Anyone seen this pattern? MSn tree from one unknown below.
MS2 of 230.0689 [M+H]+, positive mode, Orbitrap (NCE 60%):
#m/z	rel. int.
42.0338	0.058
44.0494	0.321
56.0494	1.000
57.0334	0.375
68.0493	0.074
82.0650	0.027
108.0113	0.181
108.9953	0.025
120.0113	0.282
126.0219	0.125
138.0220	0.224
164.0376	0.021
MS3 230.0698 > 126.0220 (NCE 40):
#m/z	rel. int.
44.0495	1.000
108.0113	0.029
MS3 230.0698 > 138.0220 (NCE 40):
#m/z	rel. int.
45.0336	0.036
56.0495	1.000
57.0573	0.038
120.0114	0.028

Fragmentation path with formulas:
C6H16NO6S+ -(C4H8O3)-> C2H8NO3S+
C6H16NO6S+ -(C3H8O3)-> C3H8NO3S+
Neutral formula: C6H15NO6S
Can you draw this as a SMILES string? O=S(=O)(O)CCNC(CO)(CO)CO
Record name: TES
